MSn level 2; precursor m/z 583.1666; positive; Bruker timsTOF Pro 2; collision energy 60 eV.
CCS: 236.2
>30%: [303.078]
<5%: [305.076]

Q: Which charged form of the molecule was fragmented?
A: [2M+Na]+
Q: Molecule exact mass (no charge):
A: 280.0882
Q: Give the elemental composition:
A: C13H16N2O3S
